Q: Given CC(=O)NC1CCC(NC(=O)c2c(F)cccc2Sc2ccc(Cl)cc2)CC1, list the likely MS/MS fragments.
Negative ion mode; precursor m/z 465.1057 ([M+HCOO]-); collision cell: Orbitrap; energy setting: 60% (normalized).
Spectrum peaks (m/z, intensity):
weak (<5%): [236.9932]
medium (5-30%): [41.9981 [CNO-]]
strong (>30%): [44.9977]
